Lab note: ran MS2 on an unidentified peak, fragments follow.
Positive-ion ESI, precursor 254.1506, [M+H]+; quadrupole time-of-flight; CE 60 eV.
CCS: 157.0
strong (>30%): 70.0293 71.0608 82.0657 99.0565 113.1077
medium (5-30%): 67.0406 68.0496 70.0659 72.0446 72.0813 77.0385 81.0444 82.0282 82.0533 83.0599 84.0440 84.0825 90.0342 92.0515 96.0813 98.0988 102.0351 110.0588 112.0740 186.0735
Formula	C12H19N3O3
Smiles	CCCc1nn(C2CCN(C(C)C)C2=O)c(=O)o1
